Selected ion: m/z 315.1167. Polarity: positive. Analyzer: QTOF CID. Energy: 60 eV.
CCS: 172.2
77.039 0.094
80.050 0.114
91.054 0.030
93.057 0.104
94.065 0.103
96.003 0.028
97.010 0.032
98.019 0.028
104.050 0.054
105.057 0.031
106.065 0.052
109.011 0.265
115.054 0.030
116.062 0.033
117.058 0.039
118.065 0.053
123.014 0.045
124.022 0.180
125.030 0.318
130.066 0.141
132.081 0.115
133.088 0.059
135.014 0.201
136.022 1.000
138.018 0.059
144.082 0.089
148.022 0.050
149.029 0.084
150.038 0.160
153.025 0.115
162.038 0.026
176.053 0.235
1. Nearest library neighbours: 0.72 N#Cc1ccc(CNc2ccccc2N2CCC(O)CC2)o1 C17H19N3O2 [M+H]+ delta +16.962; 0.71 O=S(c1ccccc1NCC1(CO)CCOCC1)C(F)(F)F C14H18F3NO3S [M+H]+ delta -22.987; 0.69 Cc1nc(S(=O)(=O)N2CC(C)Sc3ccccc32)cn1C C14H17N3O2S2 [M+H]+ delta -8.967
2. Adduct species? [M+H]+
3. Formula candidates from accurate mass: C9H20ClFN6OS (+0.8 ppm), C17H18N2O2S (+1.7 ppm), C12H18F4N2OS (+5.8 ppm); 53 CHNOPSFCl formulas within 10 ppm
4. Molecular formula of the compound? C17H18N2O2S
5. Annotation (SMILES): O=S1CCCN(CC(=O)Nc2ccccc2)c2ccccc21
6. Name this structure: 2-(1-oxo-2,3,4,5-tetrahydro-1lambda4,5-benzothiazepin-5-yl)-N-phenylacetamide
